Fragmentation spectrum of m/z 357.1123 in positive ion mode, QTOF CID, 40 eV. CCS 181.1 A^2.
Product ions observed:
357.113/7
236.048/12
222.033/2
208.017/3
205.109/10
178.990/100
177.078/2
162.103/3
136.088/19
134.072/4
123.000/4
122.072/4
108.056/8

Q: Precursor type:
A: [M+H]+
Q: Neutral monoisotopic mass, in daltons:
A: 356.1040
Q: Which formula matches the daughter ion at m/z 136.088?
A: C7H10N3+
Q: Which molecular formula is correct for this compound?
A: C18H17ClN4O2
Q: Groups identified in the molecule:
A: amide; aniline nitrogen; benzene ring; furan; aryl chloride
Q: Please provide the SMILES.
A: O=C(c1cc2cc(Cl)ccc2o1)N1CCCN(c2cccnn2)CC1
Q: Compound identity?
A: 1-(5-chloro-1-benzofuran-2-carbonyl)-4-(pyridazin-3-yl)-1,4-diazepane
